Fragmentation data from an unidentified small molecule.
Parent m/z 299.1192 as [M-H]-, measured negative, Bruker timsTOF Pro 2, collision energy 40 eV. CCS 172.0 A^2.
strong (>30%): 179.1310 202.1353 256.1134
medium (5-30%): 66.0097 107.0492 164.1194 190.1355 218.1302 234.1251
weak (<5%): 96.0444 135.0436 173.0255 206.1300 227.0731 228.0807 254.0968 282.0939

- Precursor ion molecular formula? C12H19N4O3S-
- Major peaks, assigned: 256.1134 C11H18N3O2S-, 164.1194 C9H14N3-, 66.0097 C2N3-
- Losses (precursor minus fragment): CHNO (isocyanic acid) to 256.1134
- MolecularFormula: C12H20N4O3S
- Functional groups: amide
- Structural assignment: O=S(=O)(c1nc(CCC2CCCC2)n[nH]1)C(C)C(N)=O
